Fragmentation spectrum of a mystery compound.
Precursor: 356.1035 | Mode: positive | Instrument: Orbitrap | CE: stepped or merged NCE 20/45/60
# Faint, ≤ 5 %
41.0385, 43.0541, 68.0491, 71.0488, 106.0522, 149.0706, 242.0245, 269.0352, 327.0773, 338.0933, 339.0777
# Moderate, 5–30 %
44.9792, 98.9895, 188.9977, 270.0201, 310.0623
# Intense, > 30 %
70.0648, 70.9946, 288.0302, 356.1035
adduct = [M+H]+
formula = C16H16F3N3OS
smiles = Cc1sc(-c2ccc(C(F)(F)F)cc2)nc1C(=O)N1CCC(N)C1
